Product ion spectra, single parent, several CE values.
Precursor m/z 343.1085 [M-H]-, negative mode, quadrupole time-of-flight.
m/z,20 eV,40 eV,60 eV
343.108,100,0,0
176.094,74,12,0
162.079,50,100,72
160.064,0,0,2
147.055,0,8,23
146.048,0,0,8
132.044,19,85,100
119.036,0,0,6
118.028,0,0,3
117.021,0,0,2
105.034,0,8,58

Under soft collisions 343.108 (C16H16ClN6O-) leads; under hard collisions 132.044 (C8H6NO-) leads.
formula: C16H17ClN6O
smiles: Cc1ccc(NC(=O)Cn2cnc3c(N(C)C)ncnc32)cc1Cl
name: N-(3-chloro-4-methylphenyl)-2-[6-(dimethylamino)-9H-purin-9-yl]acetamide
